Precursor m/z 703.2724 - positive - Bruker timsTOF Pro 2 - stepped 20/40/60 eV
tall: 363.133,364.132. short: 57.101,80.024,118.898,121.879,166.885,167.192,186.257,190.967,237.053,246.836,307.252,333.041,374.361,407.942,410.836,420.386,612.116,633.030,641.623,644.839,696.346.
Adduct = [2M+Na]+
Formula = C19H20N2O4
Rdbe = 11
Smiles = C(CC(=O)Nc1ccc2c(c1)oc(=O)n2C)Oc1cccc(C)c1C
